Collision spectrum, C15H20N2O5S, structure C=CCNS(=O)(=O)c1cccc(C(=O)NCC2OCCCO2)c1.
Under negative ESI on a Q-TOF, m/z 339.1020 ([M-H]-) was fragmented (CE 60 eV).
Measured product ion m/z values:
**large (above 30% of base peak)** 63.9637 [O2S-] 64.9710 [HO2S-] 120.0122 [C3H6NO2S-]
**medium (5-30%)** 77.0390 [C6H5-] 84.0084 [C3H2NO2-] 132.0450 [C8H6NO-]
**small (below 5%)** 66.0367 79.9812 [H2NO2S-] 105.0348 [C7H5O-] 120.0458 [C7H6NO-] 131.0381 [C8H5NO-] 160.0428
